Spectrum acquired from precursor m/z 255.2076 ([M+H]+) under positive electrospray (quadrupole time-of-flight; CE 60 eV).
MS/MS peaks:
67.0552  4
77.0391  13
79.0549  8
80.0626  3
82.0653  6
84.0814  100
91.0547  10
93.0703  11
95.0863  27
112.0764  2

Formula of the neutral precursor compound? C14H26N2O2
Please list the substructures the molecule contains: amide; methoxy; secondary amine; piperidine
Putative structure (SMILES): N1CCCC(C(=O)NC2CC(C)(OC)C2(C)C)C1
